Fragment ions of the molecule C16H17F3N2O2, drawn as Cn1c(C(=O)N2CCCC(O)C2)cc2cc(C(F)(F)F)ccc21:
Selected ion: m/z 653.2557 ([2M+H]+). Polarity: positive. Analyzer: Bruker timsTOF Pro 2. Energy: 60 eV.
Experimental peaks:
| peak_mz | Intensity |
| ---: | ---: |
| 84.0814 | 17 |
| 85.0640 | 5 |
| 110.0622 | 3 |
| 128.0700 | 15 |
| 226.0463 | 100 |
CCS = 238.0
